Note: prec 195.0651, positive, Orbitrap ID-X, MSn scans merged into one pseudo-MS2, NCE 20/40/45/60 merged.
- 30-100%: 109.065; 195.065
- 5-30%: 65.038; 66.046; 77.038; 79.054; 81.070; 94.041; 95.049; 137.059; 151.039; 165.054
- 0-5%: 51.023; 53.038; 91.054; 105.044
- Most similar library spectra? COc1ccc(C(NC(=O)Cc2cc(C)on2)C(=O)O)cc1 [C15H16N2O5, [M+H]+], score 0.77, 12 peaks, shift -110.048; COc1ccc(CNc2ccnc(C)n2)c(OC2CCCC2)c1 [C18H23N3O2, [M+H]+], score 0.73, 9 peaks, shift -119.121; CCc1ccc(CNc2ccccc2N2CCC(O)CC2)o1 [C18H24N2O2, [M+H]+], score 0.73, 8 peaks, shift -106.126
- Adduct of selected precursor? [M+H]+
- Neutral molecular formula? C10H10O4
- Exercise: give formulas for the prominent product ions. 165.054 C9H9O3+; 151.039 C8H7O3+; 137.059 C8H9O2+; 109.065 C7H9O+; 95.049 C6H7O+; 94.041 C6H6O+; 79.054 C6H7+; 77.038 C6H5+
- Report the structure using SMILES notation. C1OC(=O)c2c1cc(OC)cc2OC
- Identified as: 5,7-Dimethoxyphthalide
- List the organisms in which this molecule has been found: Helichrysum italicum
